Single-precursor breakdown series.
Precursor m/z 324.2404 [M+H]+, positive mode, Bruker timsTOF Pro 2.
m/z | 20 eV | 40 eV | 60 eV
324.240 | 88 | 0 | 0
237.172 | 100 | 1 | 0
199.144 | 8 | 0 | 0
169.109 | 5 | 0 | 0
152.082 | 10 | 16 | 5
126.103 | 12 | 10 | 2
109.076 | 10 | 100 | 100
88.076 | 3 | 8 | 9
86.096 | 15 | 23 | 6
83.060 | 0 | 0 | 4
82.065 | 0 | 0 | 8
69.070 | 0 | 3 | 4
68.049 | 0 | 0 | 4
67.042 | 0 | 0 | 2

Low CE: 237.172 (C12H21N4O+) most intense. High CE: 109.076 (C6H9N2+) most intense.
fragments: 237.172 C12H21N4O+, 152.082 C7H10N3O+, 126.103 C6H12N3+, 109.076 C6H9N2+, 86.096 C5H12N+
formula: C16H29N5O2
smiles: CCC(C)(CNC(=O)NCCc1cnn(C)c1)N1CCOCC1
